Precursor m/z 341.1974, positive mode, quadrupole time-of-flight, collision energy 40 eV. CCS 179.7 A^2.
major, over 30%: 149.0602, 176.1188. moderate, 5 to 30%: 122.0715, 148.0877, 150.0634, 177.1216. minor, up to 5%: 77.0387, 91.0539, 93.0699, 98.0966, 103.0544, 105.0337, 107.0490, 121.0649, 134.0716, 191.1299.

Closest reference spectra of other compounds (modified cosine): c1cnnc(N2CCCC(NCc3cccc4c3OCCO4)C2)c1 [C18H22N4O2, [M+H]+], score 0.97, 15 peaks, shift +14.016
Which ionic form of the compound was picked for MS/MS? [M+H]+
Empirical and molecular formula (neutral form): C19H24N4O2
Candidate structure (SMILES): Cc1ccc(N2CCCC(NCc3cccc4c3OCCO4)C2)nn1
